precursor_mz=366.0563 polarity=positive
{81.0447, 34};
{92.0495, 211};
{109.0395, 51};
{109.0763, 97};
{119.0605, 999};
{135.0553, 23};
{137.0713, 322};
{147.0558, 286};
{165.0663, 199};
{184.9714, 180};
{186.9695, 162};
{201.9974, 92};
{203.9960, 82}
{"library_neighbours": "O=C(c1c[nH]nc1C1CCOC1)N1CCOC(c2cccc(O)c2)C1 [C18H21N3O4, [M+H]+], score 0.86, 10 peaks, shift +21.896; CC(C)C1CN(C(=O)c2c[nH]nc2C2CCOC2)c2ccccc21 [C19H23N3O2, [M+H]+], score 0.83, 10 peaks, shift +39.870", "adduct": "[M+H]+", "formula": "C14H16BrN5O2", "fragments": "165.0663 C8H9N2O2+, 147.0558 C8H7N2O+, 137.0713 C7H9N2O+, 119.0605 C7H7N2+, 92.0495 C6H6N+", "smiles": "n1[nH]cc(C(=O)NC(C)c2ncc(Br)cn2)c1C1CCOC1", "instrument": "Bruker timsTOF Pro 2", "collision_energy": "40 eV", "ccs": "174.8"}
